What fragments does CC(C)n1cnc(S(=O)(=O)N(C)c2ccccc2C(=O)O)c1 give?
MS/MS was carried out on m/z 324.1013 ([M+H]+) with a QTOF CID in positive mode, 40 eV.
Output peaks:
104.050=41.0,105.058=75.0,109.076=6.8,130.991=35.1,132.045=12.8,133.053=36.6,134.060=46.5,151.063=59.1
172.087=13.6,173.039=47.1,185.058=31.5,200.082=100.0
